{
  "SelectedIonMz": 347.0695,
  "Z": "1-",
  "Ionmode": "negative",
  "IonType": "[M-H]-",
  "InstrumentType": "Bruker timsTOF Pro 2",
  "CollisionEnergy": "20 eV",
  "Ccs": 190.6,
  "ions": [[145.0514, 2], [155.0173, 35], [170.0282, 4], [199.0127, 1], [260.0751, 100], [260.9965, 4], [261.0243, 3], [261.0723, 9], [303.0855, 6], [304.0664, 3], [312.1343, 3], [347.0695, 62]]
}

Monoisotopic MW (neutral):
348.0780
Annotated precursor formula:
C16H15N2O5S-
For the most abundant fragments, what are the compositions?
304.0664 C15H14NO4S-, 261.0723 C13H13N2O2S-, 260.0751 C14H14NO2S-, 170.0282 C7H8NO2S-, 155.0173 C7H7O2S-
m/z 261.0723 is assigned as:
C13H13N2O2S-
Determine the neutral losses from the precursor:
CHNO (isocyanic acid) to 304.0664
State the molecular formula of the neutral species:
C16H16N2O5S
Calc. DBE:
10
Substructures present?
carboxylic acid; amide; sulfonamide; benzene ring
Deduced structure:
Cc1c(C(=O)O)cccc1S(=O)(=O)NC(C(N)=O)c1ccccc1
